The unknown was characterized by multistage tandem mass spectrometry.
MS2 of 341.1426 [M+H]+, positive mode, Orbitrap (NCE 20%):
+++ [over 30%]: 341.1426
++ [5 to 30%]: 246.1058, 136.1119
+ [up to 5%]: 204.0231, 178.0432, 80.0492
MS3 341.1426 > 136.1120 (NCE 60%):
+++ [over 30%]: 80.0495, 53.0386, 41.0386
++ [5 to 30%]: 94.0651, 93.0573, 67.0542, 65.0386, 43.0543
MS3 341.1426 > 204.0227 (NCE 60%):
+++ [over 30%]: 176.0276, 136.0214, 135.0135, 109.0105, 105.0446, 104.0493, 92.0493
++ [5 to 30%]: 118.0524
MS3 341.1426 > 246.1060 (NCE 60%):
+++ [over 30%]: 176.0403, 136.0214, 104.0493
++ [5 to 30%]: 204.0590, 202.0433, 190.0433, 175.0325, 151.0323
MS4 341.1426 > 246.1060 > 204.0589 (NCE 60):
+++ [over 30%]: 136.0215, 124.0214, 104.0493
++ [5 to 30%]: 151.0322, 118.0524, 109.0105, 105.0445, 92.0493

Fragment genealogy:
C18H21N4OS+ -(C9H7N3OS)-> C9H14N+
C18H21N4OS+ -(C9H15N)-> C9H6N3OS+
C18H21N4OS+ -(C5H5NO)-> C13H16N3S+ -(C3H6)-> C10H10N3S+
FORMULA: C18H20N4OS
SMILES: CC(C)CC(C(=O)Nc1nc(-c2cccnc2)cs1)n1cccc1
